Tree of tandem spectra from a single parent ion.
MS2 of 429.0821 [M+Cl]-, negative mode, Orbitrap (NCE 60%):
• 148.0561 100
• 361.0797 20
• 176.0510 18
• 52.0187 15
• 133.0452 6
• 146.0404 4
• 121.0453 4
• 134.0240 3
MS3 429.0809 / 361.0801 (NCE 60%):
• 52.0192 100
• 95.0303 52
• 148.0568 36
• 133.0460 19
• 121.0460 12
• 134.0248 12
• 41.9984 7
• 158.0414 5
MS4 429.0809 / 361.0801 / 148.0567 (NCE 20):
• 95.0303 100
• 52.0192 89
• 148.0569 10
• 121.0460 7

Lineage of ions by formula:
C19H17ClF3N2O4-, minus CH5ClO gives C18H12F3N2O3-, minus C9H5F2NO3 gives C9H7FN-
1. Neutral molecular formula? C19H17F3N2O4
2. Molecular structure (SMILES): COC(=O)N1CCc2ccc(F)cc2C1C(=O)Nc1cccc(OC(F)F)c1
